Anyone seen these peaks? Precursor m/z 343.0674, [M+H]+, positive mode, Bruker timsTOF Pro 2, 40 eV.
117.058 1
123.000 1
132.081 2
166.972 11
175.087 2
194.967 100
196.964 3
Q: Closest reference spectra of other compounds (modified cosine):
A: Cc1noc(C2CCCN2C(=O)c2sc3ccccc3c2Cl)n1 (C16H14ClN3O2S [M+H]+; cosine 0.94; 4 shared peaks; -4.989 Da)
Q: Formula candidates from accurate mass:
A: C12H14ClF3N2O4 (+2.1 ppm), C18H15ClN2OS (+2.2 ppm), C23H12ClF (-3.0 ppm), C10H14Cl2F2N6O (+7.9 ppm); 122 CHNOPSFCl formulas within 10 ppm
Q: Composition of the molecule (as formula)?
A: C18H15ClN2OS
Q: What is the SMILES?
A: c12ccccc1sc(C(=O)N1CCC(c3ccccn3)C1)c2Cl
